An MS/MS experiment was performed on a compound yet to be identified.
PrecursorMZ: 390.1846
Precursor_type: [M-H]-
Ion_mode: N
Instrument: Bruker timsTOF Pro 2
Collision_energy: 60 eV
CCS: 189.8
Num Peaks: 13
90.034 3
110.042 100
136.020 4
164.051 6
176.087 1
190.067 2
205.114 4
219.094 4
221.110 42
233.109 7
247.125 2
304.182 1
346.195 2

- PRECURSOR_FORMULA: C20H25FN3O4-
- So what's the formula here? C20H26FN3O4
- Best-matching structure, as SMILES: O=C(O)CN1CCCCC(N2CCC(C(=O)Nc3ccc(F)cc3)CC2)C1=O
